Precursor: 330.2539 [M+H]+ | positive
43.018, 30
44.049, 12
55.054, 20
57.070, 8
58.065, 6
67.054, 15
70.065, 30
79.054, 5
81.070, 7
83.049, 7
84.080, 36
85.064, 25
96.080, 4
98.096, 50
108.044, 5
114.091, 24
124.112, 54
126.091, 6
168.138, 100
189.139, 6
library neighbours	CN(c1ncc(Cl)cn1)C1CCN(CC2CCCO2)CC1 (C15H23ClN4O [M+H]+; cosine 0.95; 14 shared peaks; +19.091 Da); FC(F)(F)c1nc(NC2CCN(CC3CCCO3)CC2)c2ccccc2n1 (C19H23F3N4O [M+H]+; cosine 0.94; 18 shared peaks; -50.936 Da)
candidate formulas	C20H31N3O (-0.3 ppm), C10H29F2N9O (+0.9 ppm), C17H32FN3O2 (-3.7 ppm), C13H28FN9 (+4.4 ppm); 5 CHNOPSFCl formulas within 5 ppm
formula	C20H31N3O
precursor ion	C20H32N3O+
fragments	168.138 C10H18NO+; 124.112 C8H14N+; 98.096 C6H12N+
groups	tertiary amine, aniline nitrogen, benzene ring, piperidine, piperazine
smiles	C(C1CCCO1)N1CCC(N2CCN(c3ccccc3)CC2)CC1
instrument	Orbitrap ID-X
collision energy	60% (normalized)
